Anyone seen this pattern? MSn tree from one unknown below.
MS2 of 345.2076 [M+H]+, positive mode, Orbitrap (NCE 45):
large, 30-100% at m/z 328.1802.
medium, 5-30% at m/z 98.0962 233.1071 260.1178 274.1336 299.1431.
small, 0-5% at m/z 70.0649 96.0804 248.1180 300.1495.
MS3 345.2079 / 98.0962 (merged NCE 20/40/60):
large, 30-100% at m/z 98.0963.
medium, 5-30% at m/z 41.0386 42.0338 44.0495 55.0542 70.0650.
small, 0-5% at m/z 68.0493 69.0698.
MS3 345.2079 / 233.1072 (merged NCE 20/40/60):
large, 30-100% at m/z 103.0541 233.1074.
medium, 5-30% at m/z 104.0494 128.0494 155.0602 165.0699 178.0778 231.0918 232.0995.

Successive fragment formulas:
C22H25N4+, minus C16H13N3 gives C6H12N+
C22H25N4+, minus C6H12N2 gives C16H13N2+
FORMULA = C22H24N4
NAME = 1-(5,6-DIPHENYL-2-PYRAZINYL)-4-PIPERIDINEMETHANAMINE
SMILES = NCC1CCN(c2cnc(-c3ccccc3)c(-c3ccccc3)n2)CC1
